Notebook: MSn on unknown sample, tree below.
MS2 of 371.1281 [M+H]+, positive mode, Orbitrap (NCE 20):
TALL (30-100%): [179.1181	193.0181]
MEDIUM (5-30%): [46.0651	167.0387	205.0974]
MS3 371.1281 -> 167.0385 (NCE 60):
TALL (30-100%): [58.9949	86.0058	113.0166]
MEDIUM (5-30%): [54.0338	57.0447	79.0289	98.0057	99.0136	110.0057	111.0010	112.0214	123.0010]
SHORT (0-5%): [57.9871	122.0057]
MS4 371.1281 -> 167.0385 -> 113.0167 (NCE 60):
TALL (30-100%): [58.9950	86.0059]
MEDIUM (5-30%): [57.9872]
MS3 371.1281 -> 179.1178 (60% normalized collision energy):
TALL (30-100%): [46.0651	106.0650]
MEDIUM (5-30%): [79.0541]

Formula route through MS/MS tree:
C17H19N6O2S+ -(C11H12N2O2)-> C6H7N4S+ -(C2H2N2)-> C4H5N2S+
C17H19N6O2S+ -(C7H4N4OS)-> C10H15N2O+
{"formula": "C17H18N6O2S", "name": "N,N-dimethyl-2-[2-({[3-(1,3-thiazol-2-yl)-1H-pyrazol-4-yl]carbamoyl}amino)phenyl]acetamide", "smiles": "CN(C)C(=O)Cc1ccccc1NC(=O)Nc1cn[nH]c1-c1nccs1"}
